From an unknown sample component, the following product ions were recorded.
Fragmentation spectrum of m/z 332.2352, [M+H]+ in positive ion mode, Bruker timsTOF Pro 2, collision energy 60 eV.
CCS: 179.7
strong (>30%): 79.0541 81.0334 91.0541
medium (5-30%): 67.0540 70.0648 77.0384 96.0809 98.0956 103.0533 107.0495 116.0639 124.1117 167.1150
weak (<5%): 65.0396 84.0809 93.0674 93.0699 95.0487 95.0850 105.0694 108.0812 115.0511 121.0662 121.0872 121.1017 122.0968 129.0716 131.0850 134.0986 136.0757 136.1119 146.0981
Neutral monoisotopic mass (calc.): 331.2260
What's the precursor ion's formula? C19H30N3O2+
What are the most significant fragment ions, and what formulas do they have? 124.1117 C8H14N+; 98.0956 C6H12N+; 96.0809 C6H10N+; 91.0541 C7H7+; 81.0334 C5H5O+; 79.0541 C6H7+; 77.0384 C6H5+; 70.0648 C4H8N+
Can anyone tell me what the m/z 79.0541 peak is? C6H7+
Which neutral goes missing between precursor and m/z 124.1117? C11H16N2O2
What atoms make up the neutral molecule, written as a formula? C19H29N3O2
Top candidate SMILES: O=C(NC1CCN(C2CC2)CC1)N1CCCCCC1c1ccco1
